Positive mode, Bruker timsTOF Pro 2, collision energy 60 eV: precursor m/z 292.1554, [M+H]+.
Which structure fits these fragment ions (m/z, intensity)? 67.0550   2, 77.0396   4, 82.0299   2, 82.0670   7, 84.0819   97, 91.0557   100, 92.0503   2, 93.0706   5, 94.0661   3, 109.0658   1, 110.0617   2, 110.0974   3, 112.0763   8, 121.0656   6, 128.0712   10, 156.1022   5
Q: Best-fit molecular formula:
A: C16H21NO4
Q: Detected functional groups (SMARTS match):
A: carboxylic acid; amide; benzene ring; piperidine
Q: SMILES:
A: Cc1cccc(OCCC(=O)N2CCCC(C(=O)O)C2)c1
Q: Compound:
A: 1-[3-(3-methylphenoxy)propanoyl]piperidine-3-carboxylic acid
